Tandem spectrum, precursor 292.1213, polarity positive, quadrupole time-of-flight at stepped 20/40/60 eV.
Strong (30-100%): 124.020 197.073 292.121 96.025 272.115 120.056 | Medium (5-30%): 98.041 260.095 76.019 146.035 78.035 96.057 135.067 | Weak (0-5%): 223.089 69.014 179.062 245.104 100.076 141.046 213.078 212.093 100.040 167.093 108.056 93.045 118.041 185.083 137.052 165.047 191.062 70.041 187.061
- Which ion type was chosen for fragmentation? [M+H]+
- Possible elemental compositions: C7H20Cl2FN7 (-0.4 ppm), C13H14FN5O2 (+3.0 ppm), C9H20ClF2N3O3 (-7.2 ppm), C16H21NS2 (+8.5 ppm); 28 CHNOPSFCl formulas within 10 ppm
- Molecular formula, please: C13H14FN5O2
- For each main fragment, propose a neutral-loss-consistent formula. 197.073 C9H10FN2O2+; 124.020 C6H3FNO+; 96.025 C5H3FN+
- RDB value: 9
- Can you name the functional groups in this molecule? amide; methoxy; pyridine; pyrrolidine; aryl fluoride
- Annotated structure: COC1CC(c2ncn[nH]2)N(C(=O)c2ccncc2F)C1
